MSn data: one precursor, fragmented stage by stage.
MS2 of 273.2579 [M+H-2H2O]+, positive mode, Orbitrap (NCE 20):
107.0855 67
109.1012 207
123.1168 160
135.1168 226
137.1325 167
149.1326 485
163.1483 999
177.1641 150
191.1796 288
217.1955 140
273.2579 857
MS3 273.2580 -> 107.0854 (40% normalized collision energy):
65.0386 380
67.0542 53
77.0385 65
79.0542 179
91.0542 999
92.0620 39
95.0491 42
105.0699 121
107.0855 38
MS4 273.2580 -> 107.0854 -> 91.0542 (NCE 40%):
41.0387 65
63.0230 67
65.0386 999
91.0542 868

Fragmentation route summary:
C20H33+ -(C12H22)-> C8H11+ -(CH4)-> C7H7+
Question: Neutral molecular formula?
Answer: C20H36O2
Question: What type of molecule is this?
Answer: Diterpenoids
Question: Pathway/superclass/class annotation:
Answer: Terpenoids; Diterpenoids; Labdane diterpenoids
Question: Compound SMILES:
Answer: C=CC(C)(O)CCC1C(C)(O)CCC2C(C)(C)CCCC21C
Question: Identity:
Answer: Sclareol
Question: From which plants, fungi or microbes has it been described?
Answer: Salvia sclarea, Cistus creticus, Jungermannia infusca, Vitex agnus-castus, among others
